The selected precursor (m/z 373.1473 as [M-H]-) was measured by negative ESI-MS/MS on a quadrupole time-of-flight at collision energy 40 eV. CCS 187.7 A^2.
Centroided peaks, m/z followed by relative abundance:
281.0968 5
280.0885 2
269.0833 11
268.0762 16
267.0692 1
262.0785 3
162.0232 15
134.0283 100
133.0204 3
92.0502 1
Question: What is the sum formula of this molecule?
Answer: C22H19FN4O
Question: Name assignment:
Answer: 6-fluoro-N-[(2-methylphenyl)methyl]-N-[(pyridin-3-yl)methyl]-1H-1,3-benzodiazole-4-carboxamide
Question: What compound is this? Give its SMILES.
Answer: Cc1ccccc1CN(Cc1cccnc1)C(=O)c1cc(F)cc2[nH]cnc12
